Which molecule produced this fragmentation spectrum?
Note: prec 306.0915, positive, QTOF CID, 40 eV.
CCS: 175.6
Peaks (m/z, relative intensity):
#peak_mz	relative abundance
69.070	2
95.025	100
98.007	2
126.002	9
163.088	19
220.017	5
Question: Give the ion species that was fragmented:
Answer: [M+H]+
Question: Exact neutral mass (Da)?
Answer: 305.0834
Question: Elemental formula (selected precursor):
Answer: C14H16N3O3S+
Question: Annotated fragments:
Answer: 163.088 C9H11N2O+, 126.002 C5H4NOS+, 95.025 C4H3N2O+
Question: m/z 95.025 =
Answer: C4H3N2O+
Question: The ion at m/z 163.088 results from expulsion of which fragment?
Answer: C5H5NO2S
Question: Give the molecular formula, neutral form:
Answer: C14H15N3O3S
Question: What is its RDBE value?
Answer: 9
Question: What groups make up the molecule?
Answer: carboxylic acid, amide, thiophene, pyrazole
Question: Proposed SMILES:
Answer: O=C(O)c1csc(NC(=O)c2ccn(C3CCCC3)n2)c1
